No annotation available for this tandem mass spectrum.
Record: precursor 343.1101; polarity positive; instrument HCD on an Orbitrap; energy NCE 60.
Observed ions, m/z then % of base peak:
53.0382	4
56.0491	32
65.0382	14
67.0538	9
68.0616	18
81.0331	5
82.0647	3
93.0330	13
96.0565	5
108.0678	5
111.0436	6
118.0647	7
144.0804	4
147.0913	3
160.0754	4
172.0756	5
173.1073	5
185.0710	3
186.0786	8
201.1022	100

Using [M+H]+, the arithmetic 343.1101 - 1.0073 gives 342.1028 Da for M.
Formula: C18H18N2O3S, -2.9 ppm, RDBE 11 (one of 46 candidates at 5 ppm).
Formulas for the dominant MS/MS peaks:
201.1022 C12H13N2O+, loss of C6H6O2S
186.0786 C11H10N2O+, loss of C7H9O2S
185.0710 C11H9N2O+, loss of C7H10O2S
173.1073 C11H13N2+, loss of C7H6O3S
172.0756 C11H10NO+, loss of C7H9NO2S
147.0913 C9H11N2+, loss of C9H8O3S
108.0678 C6H8N2+, loss of C12H11O3S
Output: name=1,5-dimethyl-2-phenyl-4-[(phenylsulfonyl)methyl]-1,2-dihydro-3H-pyrazol-3-one; formula=C18H18N2O3S; smiles=Cc1c(CS(=O)(=O)c2ccccc2)c(=O)n(-c2ccccc2)n1C
